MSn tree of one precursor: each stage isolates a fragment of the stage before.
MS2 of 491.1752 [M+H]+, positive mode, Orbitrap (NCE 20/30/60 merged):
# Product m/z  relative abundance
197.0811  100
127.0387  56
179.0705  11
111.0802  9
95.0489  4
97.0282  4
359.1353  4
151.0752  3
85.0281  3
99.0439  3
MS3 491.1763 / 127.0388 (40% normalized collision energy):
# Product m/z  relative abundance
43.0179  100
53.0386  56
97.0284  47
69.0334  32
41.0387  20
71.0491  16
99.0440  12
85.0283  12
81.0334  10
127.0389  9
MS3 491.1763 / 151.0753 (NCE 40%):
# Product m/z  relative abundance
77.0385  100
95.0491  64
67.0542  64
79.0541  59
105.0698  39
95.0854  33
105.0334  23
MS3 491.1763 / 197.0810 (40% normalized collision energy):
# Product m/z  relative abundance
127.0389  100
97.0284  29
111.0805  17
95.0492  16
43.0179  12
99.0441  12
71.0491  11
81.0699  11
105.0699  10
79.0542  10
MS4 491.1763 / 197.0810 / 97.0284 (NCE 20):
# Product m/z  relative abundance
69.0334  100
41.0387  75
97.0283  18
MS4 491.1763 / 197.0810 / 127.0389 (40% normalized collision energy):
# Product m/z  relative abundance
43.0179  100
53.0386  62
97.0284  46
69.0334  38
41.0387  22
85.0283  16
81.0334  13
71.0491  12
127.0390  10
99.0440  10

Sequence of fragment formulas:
C21H31O13+, minus C15H24O10 gives C6H7O3+
C21H31O13+, minus C12H20O11 gives C9H11O2+
C21H31O13+, minus C11H18O9 gives C10H13O4+, minus C5H8O2 gives C5H5O2+
C21H31O13+, minus C11H18O9 gives C10H13O4+, minus C4H6O gives C6H7O3+
FORMULA: C21H30O13
SMILES: C=CC1C(OC2OC(COC3OCC(O)(CO)C3O)C(O)C(O)C2O)OC=C2C(=O)OCCC21
NAME: 6'-O-beta-D-Apiofuranosylsweroside
MAIN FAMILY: Caprifoliaceae
